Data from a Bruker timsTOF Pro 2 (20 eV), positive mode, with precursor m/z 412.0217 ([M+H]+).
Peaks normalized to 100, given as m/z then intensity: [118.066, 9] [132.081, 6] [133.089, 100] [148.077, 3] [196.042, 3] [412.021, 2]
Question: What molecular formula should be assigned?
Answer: C17H18BrNO4S
Question: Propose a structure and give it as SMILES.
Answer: c1(OC)cc(S(=O)(=O)N2c3ccccc3CC2C)c(OC)cc1Br
